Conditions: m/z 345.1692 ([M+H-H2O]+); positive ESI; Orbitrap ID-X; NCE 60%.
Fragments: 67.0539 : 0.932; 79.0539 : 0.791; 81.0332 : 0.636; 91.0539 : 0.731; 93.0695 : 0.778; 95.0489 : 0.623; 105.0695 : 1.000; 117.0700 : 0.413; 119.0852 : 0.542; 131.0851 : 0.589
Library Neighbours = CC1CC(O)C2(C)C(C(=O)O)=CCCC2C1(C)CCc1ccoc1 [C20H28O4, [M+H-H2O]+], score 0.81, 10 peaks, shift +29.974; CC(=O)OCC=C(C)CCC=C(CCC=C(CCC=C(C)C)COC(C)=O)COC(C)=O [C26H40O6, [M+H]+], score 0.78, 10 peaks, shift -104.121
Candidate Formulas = C18H28F2O3S (-0.6 ppm), C20H26O6 (-1.2 ppm), C9H28ClN8O3P (+4.0 ppm); 33 CHNOPSFCl formulas within 5 ppm
Formula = C20H26O6
Fragments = 105.0695 C8H9+; 79.0539 C6H7+; 67.0539 C5H7+
Class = Prenol lipids / Terpene lactones
Np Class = Terpenoids; Diterpenoids
Smiles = C12CCCC3C4(CC(c5ccoc5)OC4=O)C(C)CC(O)C13COC2O
Name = Teukotschyn
